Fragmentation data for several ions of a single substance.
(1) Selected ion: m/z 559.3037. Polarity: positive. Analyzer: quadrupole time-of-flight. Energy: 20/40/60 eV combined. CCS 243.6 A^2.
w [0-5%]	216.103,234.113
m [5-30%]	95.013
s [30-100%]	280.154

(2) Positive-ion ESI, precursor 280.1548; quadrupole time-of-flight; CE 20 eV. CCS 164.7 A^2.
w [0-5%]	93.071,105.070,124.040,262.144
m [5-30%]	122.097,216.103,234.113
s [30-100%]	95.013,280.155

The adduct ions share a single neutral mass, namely 279.1482 from 559.3037 as [2M+H]+; 279.1475 from 280.1548 as [M+H]+.
1. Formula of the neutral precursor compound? C15H21NO4
2. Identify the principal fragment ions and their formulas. from the [2M+H]+ precursor, 280.154 C15H22NO4+, 234.113 C13H16NO3+, 216.103 C13H14NO2+, 95.013 C5H3O2+
3. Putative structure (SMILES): CCOC1CC(O)C12CCN(C(=O)c1ccoc1)CC2
